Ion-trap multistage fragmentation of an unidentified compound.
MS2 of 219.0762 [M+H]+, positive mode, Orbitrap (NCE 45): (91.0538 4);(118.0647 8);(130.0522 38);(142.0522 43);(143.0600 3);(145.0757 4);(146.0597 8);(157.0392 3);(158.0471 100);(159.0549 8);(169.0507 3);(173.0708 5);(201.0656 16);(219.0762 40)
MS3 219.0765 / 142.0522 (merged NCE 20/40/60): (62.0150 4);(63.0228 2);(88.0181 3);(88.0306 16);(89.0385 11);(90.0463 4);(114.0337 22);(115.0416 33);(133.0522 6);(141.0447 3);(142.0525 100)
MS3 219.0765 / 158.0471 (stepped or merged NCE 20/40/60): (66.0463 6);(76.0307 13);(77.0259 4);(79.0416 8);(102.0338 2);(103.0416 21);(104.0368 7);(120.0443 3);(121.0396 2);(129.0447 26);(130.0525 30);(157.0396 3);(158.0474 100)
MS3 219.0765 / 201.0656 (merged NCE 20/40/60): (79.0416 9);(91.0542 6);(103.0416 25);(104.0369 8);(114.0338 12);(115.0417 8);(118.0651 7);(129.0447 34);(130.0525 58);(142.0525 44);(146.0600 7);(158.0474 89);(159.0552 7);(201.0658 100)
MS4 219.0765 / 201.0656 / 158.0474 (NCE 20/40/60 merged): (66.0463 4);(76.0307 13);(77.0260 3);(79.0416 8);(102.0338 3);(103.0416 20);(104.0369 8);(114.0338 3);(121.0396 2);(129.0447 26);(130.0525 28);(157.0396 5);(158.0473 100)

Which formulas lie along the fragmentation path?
C11H11N2O3+, minus C2H5O3 gives C9H6N2+
C11H11N2O3+, minus C2H5O2 gives C9H6N2O+
C11H11N2O3+, minus H2O gives C11H9N2O2+, minus C2H3O gives C9H6N2O+
{"formula": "C11H10N2O3", "smiles": "COc1ccc(-n2ccc(C(=O)O)n2)cc1", "name": "1-(4-methoxyphenyl)-1H-pyrazole-3-carboxylic acid"}
